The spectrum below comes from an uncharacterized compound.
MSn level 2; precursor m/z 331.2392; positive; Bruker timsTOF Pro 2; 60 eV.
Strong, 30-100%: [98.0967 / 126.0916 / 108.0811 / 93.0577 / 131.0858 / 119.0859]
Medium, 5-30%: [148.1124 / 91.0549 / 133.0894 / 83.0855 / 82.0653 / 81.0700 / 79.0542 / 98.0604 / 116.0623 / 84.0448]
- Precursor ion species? [M+H]+
- Exact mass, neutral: 330.2307
- Assign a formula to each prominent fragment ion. 148.1124 C10H14N+, 131.0858 C10H11+, 126.0916 C7H12NO+, 119.0859 C9H11+, 108.0811 C7H10N+, 98.0967 C6H12N+, 93.0577 C6H7N+, 91.0549 C7H7+
- What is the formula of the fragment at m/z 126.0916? C7H12NO+
- Which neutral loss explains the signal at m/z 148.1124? C10H17NO2
- Substructure-indicative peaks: 91.0549 = benzyl/tropylium
- Which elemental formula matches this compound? C20H30N2O2
- Functional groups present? amide, secondary amine, benzene ring, piperidine, morpholine
- Inferred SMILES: Cc1ccc(C)c(C2CN(C(=O)C3CCNC(C)C3)C(C)CO2)c1
